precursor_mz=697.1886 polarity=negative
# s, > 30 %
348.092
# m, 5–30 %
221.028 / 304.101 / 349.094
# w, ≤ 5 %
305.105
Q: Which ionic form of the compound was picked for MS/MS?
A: [2M-H]-
Q: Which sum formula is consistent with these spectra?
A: C17H19NO5S
Q: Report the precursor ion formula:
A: C34H37N2O10S2-
Q: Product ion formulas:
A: 348.092 C17H18NO5S-, 304.101 C16H18NO3S-, 221.028 C11H9O3S-
Q: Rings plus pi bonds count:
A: 9
Q: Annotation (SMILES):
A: COc1ccc(S(=O)(=O)N2CCC(C(=O)O)CC2)c2ccccc12
Q: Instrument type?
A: Bruker timsTOF Pro 2
Q: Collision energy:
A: 40 eV
Q: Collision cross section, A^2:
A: 239.4
